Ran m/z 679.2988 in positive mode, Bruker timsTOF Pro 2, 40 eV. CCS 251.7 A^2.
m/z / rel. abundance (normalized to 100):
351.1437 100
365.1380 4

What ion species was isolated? [2M+Na]+. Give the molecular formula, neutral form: C17H20N4O3. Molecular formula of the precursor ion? C34H40N8NaO6+.
